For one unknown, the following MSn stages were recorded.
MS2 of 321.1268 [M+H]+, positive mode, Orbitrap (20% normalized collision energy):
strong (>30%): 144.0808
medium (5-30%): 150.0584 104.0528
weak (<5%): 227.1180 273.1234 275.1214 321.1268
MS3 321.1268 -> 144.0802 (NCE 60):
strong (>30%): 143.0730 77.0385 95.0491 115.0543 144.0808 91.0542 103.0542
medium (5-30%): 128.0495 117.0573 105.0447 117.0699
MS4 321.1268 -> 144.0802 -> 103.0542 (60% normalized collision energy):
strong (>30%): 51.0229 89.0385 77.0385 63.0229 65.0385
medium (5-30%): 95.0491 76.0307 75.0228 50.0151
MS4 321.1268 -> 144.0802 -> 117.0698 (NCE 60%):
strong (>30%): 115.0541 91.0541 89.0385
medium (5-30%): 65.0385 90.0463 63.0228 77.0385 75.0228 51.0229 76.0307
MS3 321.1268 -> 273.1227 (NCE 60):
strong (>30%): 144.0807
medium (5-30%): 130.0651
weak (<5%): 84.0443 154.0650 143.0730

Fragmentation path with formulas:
C16H21N2O3S+ -(C6H11NO3S)-> C10H10N+ -(C2H3N)-> C8H7+
C16H21N2O3S+ -(C6H11NO3S)-> C10H10N+ -(CHN)-> C9H9+
C16H21N2O3S+ -(CH4S)-> C15H17N2O3+
Proposed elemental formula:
C16H20N2O3S
Q: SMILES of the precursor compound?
CSCCC(NC(=O)Cc1c(C)[nH]c2ccccc12)C(=O)O
